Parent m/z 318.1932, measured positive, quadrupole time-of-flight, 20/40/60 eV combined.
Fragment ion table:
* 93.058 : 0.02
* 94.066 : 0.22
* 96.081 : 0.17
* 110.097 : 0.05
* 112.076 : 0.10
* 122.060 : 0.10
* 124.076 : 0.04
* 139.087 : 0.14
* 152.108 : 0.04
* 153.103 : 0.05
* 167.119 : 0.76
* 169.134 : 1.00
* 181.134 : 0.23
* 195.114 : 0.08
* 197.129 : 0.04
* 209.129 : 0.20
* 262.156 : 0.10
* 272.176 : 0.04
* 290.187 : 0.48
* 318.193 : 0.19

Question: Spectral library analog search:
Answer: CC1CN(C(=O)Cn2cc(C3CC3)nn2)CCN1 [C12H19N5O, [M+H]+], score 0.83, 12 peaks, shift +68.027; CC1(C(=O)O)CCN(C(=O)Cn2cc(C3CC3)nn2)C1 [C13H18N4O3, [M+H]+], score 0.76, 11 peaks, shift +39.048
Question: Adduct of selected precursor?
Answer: [M+H]+
Question: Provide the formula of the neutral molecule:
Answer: C16H23N5O2
Question: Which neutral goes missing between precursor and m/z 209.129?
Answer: C5H7N3
Question: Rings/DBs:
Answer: 8
Question: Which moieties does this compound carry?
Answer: amide; lactam; piperidine
Question: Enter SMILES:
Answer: CN1CCC2(CCN(C(=O)Cn3cc(C4CC4)nn3)CC2)C1=O
